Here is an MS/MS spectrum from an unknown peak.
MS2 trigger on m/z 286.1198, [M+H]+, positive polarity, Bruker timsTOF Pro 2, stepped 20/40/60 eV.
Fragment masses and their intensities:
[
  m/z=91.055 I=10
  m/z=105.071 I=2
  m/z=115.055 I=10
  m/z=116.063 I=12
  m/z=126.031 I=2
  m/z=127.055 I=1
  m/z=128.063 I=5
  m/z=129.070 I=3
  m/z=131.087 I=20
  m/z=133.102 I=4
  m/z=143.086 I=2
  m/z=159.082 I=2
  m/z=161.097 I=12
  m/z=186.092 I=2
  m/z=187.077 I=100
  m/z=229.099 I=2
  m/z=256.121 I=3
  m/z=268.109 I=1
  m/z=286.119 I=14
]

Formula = C15H15N3O3
Smiles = Cc1cc2oc(C(=O)Nc3nonc3C)c(C)c2cc1C
